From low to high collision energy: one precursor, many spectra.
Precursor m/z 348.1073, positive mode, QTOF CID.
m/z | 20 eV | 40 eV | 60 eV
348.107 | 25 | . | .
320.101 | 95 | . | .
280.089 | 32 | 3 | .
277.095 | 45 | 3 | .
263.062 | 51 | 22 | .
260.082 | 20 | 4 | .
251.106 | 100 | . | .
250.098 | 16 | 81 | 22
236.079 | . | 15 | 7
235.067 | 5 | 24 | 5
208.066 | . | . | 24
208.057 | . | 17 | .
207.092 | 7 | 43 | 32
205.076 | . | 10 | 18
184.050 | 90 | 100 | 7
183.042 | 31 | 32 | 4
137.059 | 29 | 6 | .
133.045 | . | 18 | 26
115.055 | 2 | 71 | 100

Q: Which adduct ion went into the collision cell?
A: [M+H]+
Q: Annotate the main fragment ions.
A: 208.057 C11H8F2NO+; 183.042 C10H6F3+; 115.055 C9H7+
Q: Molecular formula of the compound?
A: C16H12F3N5O
Q: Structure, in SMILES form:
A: O=C(NC1(C(F)(F)F)CCc2ccccc21)c1ccn2nnnc2c1
Q: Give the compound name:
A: N-[1-(trifluoromethyl)-2,3-dihydro-1H-inden-1-yl]-[1,2,3,4]tetrazolo[1,5-a]pyridine-7-carboxamide
